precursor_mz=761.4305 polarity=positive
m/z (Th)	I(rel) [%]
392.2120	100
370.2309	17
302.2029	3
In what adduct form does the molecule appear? [2M+Na]+. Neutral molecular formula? C22H28FN3O. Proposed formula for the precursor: C44H56F2N6NaO2+. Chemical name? 2-[4-(1-cyclopropanecarbonylazepan-2-yl)piperidin-1-yl]-6-fluorobenzonitrile. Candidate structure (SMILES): C1CCCCN(C(=O)C2CC2)C1C1CCN(c2cccc(F)c2C#N)CC1. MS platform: Bruker timsTOF Pro 2. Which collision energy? stepped 20/40/60 eV. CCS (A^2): 263.2.
